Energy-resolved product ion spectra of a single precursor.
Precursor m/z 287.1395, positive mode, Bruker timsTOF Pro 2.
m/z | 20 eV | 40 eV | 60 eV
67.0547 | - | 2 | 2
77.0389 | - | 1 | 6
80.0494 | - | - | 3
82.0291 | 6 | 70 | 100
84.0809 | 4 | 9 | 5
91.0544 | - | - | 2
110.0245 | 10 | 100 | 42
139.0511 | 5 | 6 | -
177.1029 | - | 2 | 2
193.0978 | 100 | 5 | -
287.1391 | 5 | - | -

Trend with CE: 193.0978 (C10H13N2O2+) dominant early, 82.0291 (C4H4NO+) dominant late.
{"adduct": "[M+H]+", "fragments": "193.0978 C10H13N2O2+, 110.0245 C5H4NO2+, 82.0291 C4H4NO+", "formula": "C16H18N2O3", "smiles": "Cc1cc(C(=O)N2CCC(Oc3ccccc3)CC2)on1", "name": "1-(3-methyl-1,2-oxazole-5-carbonyl)-4-phenoxypiperidine"}
